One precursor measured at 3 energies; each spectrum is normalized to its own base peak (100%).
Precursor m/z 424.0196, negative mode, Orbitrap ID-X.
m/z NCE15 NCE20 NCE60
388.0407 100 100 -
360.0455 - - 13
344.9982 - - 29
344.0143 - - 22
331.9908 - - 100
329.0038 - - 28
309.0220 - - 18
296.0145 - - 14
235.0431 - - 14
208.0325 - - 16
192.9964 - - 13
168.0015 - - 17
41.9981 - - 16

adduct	[M+Cl]-
fragments	388.0407 C19H13Cl2FN3O-, 360.0455 C18H13Cl2FN3-, 344.9982 C17H8Cl2FN2O-, 329.0038 C17H8Cl2FN2-, 309.0220 C17H7ClFN2O-, 235.0431 C12H9ClFN2-, 192.9964 C9H3ClFN2-, 168.0015 C8H4ClFN-
formula	C19H14Cl2FN3O
class	Alkaloids and derivatives > Harmala alkaloids
smiles	CC1Cc2c([nH]c3cc(Cl)c(F)cc23)C2(N1)C(=O)Nc1ccc(Cl)cc12
name	Cipargamin
